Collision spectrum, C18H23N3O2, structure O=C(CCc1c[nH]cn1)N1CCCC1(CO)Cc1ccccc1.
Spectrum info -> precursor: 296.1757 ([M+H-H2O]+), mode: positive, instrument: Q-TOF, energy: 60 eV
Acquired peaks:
# major, 30-100%
81.0447 [C4H5N2+],91.0552 [C7H7+]
# moderate, 5-30%
79.0557 [C6H7+],129.0680 [C10H9+]
Ion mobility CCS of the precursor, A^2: 165.4
